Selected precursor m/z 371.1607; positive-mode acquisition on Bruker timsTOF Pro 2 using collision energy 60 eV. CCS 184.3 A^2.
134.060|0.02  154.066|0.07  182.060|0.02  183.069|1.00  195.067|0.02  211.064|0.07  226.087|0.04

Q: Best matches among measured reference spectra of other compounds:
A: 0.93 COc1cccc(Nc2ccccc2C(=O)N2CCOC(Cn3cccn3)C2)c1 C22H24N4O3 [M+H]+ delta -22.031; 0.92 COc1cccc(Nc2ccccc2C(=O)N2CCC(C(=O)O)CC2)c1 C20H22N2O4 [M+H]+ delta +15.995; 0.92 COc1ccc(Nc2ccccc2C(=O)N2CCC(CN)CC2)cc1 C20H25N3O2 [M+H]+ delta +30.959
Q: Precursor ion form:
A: [M+H]+
Q: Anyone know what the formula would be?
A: C20H22N2O5
Q: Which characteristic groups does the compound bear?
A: carboxylic acid; amide; methoxy; aniline nitrogen; benzene ring; morpholine
Q: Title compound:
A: 2-(4-{2-[(4-methoxyphenyl)amino]benzoyl}morpholin-2-yl)acetic acid
Q: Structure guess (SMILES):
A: COc1ccc(Nc2ccccc2C(=O)N2CCOC(CC(=O)O)C2)cc1
